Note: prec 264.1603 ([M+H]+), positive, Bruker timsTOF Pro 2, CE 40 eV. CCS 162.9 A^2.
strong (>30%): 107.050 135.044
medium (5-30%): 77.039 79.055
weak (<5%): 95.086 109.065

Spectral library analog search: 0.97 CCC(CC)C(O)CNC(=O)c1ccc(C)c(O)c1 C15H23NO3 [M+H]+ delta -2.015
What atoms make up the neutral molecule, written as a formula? C15H21NO3
Fragment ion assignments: 135.044 C8H7O2+; 107.050 C7H7O+; 79.055 C6H7+; 77.039 C6H5+
Substructure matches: amide, phenol, benzene ring
Canonical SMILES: C(CNC(=O)c1ccc(C)c(O)c1)C1CCCCO1
